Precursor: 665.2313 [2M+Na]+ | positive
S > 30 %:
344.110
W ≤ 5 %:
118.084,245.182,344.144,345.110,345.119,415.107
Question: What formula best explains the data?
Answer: C16H19NO6
Question: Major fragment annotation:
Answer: 344.110 C16H19NNaO6+; 118.084 C5H12NO2+
Question: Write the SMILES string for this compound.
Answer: COCCN(Cc1ccc2c(c1)OCO2)C(=O)C1CC1C(=O)O
Question: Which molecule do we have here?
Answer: 2-{[(1,3-dioxaindan-5-yl)methyl](2-methoxyethyl)carbamoyl}cyclopropane-1-carboxylic acid
Question: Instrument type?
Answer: Bruker timsTOF Pro 2
Question: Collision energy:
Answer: 20/40 eV combined
Question: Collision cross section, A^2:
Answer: 251.1
